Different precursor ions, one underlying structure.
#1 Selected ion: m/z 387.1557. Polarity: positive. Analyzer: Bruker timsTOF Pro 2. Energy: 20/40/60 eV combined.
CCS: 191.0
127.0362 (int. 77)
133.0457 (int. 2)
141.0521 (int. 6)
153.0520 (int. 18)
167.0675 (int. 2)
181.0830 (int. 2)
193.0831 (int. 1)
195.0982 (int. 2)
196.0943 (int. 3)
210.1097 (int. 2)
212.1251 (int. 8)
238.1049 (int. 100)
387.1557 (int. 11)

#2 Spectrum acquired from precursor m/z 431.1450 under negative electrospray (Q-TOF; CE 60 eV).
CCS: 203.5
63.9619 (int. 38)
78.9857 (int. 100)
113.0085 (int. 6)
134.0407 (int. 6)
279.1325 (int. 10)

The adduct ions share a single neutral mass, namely 386.1484 from 387.1557 as [M+H]+; 386.1468 from 431.1450 as [M+HCOO]-.
Give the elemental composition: C18H24F2N2O3S
Fragment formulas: from the [M+HCOO]- precursor, 279.1325 C15H17F2N2O-, 78.9857 CH3O2S-, 63.9619 O2S-
In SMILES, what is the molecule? CC1CS(=O)(=O)CC1NC(=O)N1CCC(Cc2c(F)cccc2F)CC1
